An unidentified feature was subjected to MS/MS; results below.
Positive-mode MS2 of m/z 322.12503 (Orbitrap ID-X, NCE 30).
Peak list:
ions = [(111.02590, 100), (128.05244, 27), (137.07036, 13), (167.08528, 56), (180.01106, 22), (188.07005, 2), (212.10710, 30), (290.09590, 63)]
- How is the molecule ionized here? [M+H]+
- Neutral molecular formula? C20H19NOS
- Structure, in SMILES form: O=C(Cc1ccc(-c2ccccc2)cc1)NCCc1cccs1
